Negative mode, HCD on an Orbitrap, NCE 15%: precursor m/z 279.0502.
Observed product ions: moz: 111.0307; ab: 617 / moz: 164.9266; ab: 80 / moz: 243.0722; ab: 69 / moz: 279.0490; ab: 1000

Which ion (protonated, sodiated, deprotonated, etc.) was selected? [M+Cl]-
So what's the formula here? C8H12N4O5
Double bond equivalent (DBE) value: 5
Class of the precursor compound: Nucleosides, nucleotides, and analogues / Triazole ribonucleosides and ribonucleotides
Title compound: ribavirin
What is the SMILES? NC(=O)c1ncn(C2OC(CO)C(O)C2O)n1
Primary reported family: Trichocomaceae
